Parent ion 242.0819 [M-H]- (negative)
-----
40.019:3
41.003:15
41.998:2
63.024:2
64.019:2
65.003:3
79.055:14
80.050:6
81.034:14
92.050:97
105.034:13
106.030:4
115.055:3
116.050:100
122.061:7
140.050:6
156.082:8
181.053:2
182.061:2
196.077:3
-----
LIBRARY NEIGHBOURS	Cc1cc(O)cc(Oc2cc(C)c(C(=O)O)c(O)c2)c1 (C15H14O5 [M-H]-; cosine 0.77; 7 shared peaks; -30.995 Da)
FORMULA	C14H13NO3
DIAGNOSTIC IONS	41.998 = cyanate
SMILES	Cc1cc(=O)n(-c2ccccc2)c(C)c1C(=O)O
INSTRUMENT	Orbitrap ID-X
COLLISION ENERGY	NCE 60
